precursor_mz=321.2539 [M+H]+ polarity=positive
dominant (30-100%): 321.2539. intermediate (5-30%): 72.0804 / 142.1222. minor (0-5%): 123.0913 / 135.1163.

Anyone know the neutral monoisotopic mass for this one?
320.2464
Formula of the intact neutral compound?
C19H32N2O2
Fragment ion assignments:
142.1222 C8H16NO+; 123.0913 C7H11N2+; 72.0804 C4H10N+
Predicted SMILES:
CN(CC(=O)NC12CC3CC(CC(C3)C1)C2)CC1CCCC1O
Instrument:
Orbitrap ID-X
Which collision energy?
NCE 20
